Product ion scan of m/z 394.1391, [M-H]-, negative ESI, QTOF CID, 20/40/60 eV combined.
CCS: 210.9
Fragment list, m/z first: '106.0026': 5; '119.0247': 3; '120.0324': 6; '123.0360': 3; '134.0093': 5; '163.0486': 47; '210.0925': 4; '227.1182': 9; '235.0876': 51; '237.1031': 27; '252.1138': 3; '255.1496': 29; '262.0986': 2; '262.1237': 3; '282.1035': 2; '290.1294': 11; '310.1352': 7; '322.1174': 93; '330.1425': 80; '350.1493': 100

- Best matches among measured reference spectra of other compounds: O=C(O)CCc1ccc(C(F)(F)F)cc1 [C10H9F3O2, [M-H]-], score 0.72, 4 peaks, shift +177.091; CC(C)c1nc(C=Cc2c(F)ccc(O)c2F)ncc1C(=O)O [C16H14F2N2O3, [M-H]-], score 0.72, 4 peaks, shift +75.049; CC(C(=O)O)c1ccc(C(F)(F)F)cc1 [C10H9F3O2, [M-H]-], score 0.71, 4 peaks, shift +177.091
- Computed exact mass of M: 395.1457
- Which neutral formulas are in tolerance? C15H30N3O3PS2 (-0.6 ppm), C19H20F3N3O3 (+1.8 ppm), C13H25ClF3N3O5 (+7.3 ppm), C18H26N3O3PS (+7.9 ppm), C16H22ClF4N5 (-9.1 ppm); 127 CHNOPSFCl formulas within 10 ppm
- Molecular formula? C19H20F3N3O3
- formula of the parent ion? C19H19F3N3O3-
- Compute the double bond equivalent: 10
- Compound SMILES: CCn1ncc(C(=O)N2CCC(C(=O)O)(c3ccccc3)CC2)c1C(F)(F)F
